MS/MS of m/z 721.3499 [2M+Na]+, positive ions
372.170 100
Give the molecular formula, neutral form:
C18H24FN3O3
Which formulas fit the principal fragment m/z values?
372.170 C18H24FN3NaO3+
MS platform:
Bruker timsTOF Pro 2
Collision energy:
20 eV
CCS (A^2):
255.4
